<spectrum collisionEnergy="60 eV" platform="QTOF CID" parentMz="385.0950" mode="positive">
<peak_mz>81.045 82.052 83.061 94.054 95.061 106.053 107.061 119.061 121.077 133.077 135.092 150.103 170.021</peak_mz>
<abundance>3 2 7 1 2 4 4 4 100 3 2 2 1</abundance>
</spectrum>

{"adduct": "[M+H]+", "formula": "C16H15F3N4O2S", "fragments": "107.061 C6H7N2+; 83.061 C4H7N2+; 81.045 C4H5N2+", "rdbe": "10", "smiles": "N#Cc1ccc(S(=O)(=O)NCC2CCn3ccnc3C2)cc1C(F)(F)F"}
